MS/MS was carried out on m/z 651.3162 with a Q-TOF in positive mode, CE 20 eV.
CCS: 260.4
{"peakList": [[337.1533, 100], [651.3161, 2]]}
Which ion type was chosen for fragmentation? [2M+Na]+. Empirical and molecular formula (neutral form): C18H22N2O3.
